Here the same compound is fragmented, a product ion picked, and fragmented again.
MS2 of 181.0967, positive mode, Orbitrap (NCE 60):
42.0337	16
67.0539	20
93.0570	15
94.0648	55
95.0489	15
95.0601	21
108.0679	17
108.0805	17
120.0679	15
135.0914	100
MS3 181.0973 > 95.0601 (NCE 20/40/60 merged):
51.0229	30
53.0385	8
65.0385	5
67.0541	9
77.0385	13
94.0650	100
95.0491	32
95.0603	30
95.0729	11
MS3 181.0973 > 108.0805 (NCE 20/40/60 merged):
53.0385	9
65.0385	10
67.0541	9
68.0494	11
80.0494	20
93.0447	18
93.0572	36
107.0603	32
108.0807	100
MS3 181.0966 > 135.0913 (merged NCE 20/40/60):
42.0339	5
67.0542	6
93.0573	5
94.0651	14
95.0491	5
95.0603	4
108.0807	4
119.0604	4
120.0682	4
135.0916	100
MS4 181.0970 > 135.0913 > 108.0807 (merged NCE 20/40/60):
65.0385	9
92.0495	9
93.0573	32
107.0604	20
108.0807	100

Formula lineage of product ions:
C9H13N2O2+ -(C4H6O2)-> C5H7N2+
C9H13N2O2+ -(C2H3NO2)-> C7H10N+
C9H13N2O2+ -(CH2O2)-> C8H11N2+ -(CHN)-> C7H10N+
Precursor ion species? [M+H]+
Formula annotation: C9H12N2O2
Connectivity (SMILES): Cn1cc2c(n1)CCCC2C(=O)O
